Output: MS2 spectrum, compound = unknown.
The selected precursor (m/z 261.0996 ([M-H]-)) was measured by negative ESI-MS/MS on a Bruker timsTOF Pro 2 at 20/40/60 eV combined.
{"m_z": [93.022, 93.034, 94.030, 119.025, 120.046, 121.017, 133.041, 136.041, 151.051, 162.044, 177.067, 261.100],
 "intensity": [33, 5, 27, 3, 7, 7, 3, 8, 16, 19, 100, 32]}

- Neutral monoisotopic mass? 262.1066
- Major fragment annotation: 177.067 C9H9N2O2-; 162.044 C8H6N2O2-; 151.051 C7H7N2O2-; 136.041 C7H6NO2-; 94.030 C5H4NO-
- Molecular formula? C12H14N4O3
- Ring/double-bond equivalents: 8
- Tentative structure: Cc1noc(C(C)N(C)C(=O)c2ccc(O)cn2)n1
